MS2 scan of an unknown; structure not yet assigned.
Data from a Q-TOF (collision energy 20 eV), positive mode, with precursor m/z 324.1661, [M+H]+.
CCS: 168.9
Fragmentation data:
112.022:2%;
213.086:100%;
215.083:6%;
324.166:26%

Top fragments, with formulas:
213.086 C10H14FN2S+
Q: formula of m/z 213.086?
C10H14FN2S+
Give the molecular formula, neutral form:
C15H22FN5S
Detected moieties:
tertiary amine; pyrrolidine; pyrazole; thiazole
Inferred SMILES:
Cc1nc(CN2CC(F)CC2CN(C)Cc2cc[nH]n2)cs1
